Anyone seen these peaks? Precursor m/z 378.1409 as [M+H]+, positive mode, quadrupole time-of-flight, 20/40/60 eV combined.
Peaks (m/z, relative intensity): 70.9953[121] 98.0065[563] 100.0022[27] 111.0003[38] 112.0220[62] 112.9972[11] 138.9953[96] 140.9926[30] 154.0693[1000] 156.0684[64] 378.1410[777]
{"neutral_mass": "377.1329", "precursor_ion": "C19H25ClN3OS+", "fragments": "154.0693 C8H12NS+; 138.9953 C7H4ClO+; 111.0003 C6H4Cl+; 98.0065 C4H4NS+", "formula": "C19H24ClN3OS", "rdbe": "9", "groups": "amide, tertiary amine, benzene ring, piperazine, thiazole, aryl chloride", "smiles": "CC(C)(C)c1nc(CN2CCN(C(=O)c3ccc(Cl)cc3)CC2)cs1"}
